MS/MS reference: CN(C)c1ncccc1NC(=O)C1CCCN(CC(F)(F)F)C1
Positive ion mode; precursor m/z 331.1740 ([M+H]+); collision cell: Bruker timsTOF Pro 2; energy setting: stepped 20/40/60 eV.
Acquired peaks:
LARGE: m/z 166.0850 [C7H11F3N+] 331.1760 [C15H22F3N4O+]
MEDIUM: m/z 110.0224 [C3H3F3N+] 126.0538 [C4H7F3N+] 138.0536 [C5H7F3N+] 138.1036 194.0798 [C8H11F3NO+]
SMALL: m/z 83.0115 [C2H2F3+] 112.0377 [C3H5F3N+] 123.0802 313.1650 [C15H20F3N4+]
Collision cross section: 170.0
